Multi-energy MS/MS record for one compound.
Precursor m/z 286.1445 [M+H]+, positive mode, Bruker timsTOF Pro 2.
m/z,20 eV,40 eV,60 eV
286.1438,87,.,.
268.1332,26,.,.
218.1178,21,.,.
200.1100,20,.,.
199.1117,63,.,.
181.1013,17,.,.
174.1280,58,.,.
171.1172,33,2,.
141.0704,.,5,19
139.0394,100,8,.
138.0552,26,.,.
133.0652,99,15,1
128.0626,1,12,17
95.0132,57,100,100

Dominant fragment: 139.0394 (C7H7O3+) at low energy, 95.0132 (C5H3O2+) at high energy.
{"formula": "C17H19NO3", "smiles": "CCc1ccc(C2CN(C(=O)c3ccco3)CCO2)cc1"}
